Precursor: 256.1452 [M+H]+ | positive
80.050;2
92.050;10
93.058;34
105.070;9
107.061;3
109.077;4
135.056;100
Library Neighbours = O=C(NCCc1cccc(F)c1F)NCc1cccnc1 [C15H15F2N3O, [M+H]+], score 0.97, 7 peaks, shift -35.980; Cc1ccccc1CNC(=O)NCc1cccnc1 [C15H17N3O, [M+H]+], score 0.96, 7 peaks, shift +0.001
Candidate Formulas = C15H17N3O (+3.0 ppm), C7H21N5O3S (+5.5 ppm), C11H23ClFNO2 (-8.7 ppm), C8H14FN9 (+9.0 ppm); 11 CHNOPSFCl formulas within 10 ppm
Formula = C15H17N3O
Rdbe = 9
Smiles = c1cc(C)ccc1CNC(=O)NCc1cccnc1
Instrument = Bruker timsTOF Pro 2
Collision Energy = 40 eV
Ccs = 162.1
